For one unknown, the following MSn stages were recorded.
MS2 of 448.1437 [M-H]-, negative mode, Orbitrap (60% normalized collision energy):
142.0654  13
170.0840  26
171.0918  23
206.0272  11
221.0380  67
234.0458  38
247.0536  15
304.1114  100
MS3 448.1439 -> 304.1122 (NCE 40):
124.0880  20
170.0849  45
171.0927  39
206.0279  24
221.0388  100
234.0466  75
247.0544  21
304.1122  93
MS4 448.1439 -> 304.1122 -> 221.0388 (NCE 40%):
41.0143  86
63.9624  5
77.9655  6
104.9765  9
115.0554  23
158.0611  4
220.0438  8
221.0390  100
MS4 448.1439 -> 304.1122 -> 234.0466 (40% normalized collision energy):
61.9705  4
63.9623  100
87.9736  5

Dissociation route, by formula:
C23H22N5O3S- -(C8H4N2O)-> C15H18N3O2S- -(C5H9N)-> C10H9N2O2S-
C23H22N5O3S- -(C8H4N2O)-> C15H18N3O2S- -(C4H8N)-> C11H10N2O2S-
Formula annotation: C23H23N5O3S
Any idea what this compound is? N-(3-CYANOPHENYL)-4-(4-METHYL-1,1-DIOXIDO-5-PHENYL-3-ISOTHIAZOLYL)-1,4-DIAZEPANE-1-CARBOXAMIDE
Canonical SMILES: CC1=C(c2ccccc2)S(=O)(=O)N=C1N1CCCN(C(=O)Nc2cccc(C#N)c2)CC1
